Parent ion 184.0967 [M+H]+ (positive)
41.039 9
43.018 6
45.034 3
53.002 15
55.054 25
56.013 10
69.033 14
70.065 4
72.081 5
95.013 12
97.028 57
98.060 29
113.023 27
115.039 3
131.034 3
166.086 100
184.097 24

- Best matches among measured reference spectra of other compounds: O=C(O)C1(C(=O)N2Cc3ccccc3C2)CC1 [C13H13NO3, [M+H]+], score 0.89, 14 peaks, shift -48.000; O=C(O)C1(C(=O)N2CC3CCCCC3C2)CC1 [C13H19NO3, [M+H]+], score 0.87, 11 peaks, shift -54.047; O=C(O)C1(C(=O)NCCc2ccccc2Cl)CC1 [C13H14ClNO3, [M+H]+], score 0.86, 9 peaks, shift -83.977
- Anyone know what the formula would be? C9H13NO3
- Proposed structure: O=C(O)C1(C(=O)N2CCCC2)CC1
- Instrument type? Orbitrap ID-X, MSn scans merged into one pseudo-MS2
- Energy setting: NCE 20/30/40/60 merged
